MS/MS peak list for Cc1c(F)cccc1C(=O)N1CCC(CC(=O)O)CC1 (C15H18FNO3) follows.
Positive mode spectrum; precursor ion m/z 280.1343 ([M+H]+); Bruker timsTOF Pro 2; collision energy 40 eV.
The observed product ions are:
# DOMINANT, >30%
137.0402 109.0451
# MINOR, <5%
83.0293 81.0700 85.0650
Ion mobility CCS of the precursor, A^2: 162.9
